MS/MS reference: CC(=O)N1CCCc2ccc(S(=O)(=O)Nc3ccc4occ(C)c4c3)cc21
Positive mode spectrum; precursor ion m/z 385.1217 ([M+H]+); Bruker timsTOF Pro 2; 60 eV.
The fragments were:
Strong (over 30%) at m/z 146.061 147.068.
Medium (5 to 30%) at m/z 91.055 117.057 118.065 132.081.
Weak (up to 5%) at m/z 104.050 119.049.
